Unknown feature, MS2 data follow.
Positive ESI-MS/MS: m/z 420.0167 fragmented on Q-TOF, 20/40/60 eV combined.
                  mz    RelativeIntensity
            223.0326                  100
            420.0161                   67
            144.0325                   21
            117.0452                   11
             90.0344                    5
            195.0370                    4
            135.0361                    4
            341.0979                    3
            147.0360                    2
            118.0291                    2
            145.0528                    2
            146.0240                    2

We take [M+H]+, so the intact neutral weighs 420.0167 - 1.0073 = 419.0094 Da.
Allowing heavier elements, C18H12BrF2N3O2 fits at +3.2 ppm (RDBE 13).
With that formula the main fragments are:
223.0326 C10H5F2N2O2+, loss of C8H8BrN
195.0370 C9H5F2N2O+, loss of C9H8BrNO
117.0452 C7H5N2+, loss of C11H8BrF2NO2
Substructure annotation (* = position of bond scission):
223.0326 *C(=O)c1ccc(-c2noc(C(F)F)n2)cc1
195.0370 *c1ccc(-c2noc(C(F)F)n2)cc1
Assigned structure O=C(c1ccc(-c2noc(C(F)F)n2)cc1)N1CCc2ccc(Br)cc21; molecular formula C18H12BrF2N3O2.
